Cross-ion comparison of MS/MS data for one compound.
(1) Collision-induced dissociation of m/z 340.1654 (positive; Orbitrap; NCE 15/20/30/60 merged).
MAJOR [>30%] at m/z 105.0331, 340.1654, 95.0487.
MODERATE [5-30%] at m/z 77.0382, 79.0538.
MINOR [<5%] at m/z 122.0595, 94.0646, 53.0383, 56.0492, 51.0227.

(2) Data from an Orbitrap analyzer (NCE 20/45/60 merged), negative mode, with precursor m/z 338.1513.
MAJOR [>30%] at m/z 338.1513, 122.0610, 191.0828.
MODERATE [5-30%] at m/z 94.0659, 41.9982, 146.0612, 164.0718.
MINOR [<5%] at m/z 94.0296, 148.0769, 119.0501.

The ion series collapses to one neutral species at 339.1581 from 340.1654 as [M+H]+; 339.1586 from 338.1513 as [M-H]-.
- Deduce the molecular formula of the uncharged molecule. C19H21N3O3
- Major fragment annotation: from the [M+H]+ precursor, 122.0595 C7H8NO+; 105.0331 C7H5O+; 79.0538 C6H7+; 77.0382 C6H5+
- Proposed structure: CCc1cc(C(=O)N2CCN(C(=O)c3ccccc3)CC2)cc(=O)[nH]1
